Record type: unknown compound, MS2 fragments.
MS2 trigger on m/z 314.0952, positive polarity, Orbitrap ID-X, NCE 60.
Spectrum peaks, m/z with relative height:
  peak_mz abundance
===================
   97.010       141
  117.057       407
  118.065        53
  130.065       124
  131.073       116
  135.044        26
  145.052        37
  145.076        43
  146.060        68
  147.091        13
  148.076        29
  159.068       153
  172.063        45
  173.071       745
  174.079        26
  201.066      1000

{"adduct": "[M+H]+", "formula": "C16H15N3O2S", "groups": "urea; pyridine; furan; thiophene", "smiles": "C(NC(=O)NCc1ccnc(-c2ccco2)c1)c1cccs1"}
